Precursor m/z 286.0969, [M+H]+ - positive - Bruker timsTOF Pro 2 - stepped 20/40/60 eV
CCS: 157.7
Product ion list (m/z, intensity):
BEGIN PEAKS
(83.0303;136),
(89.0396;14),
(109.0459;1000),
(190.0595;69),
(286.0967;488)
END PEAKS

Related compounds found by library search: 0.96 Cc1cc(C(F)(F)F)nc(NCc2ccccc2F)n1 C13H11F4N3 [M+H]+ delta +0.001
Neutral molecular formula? C13H11F4N3
Which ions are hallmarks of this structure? 109.0459 = fluorobenzyl
How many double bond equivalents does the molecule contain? 8
Assigned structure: Cc1cc(C(F)(F)F)nc(NCc2cccc(F)c2)n1
